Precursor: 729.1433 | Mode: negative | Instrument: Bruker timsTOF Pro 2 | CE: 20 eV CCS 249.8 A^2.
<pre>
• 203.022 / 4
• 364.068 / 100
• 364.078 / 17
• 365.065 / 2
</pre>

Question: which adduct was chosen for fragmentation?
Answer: [2M-H]-
Question: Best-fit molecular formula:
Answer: C17H19NO4S2
